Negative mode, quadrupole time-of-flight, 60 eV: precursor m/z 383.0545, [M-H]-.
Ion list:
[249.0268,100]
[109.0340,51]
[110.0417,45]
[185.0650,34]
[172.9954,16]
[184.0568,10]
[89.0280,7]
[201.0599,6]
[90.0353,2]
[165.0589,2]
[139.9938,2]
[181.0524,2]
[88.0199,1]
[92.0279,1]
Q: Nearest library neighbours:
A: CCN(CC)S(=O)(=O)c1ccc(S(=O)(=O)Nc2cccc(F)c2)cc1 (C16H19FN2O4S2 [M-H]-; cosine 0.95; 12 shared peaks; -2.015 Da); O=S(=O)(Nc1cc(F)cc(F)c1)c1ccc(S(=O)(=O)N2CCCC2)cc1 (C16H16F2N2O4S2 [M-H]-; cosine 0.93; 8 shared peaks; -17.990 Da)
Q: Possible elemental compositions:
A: C16H17FN2O4S2 (+1.0 ppm), C15H13FN2O9 (+3.3 ppm), C21H12ClF3N2 (-6.1 ppm); 205 CHNOPSFCl formulas within 10 ppm
Q: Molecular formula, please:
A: C16H17FN2O4S2
Q: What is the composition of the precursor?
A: C16H16FN2O4S2-
Q: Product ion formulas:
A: 110.0417 C6H5FN-
Q: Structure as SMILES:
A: O=S(=O)(Nc1cccc(F)c1)c1ccc(S(=O)(=O)N2CCCC2)cc1
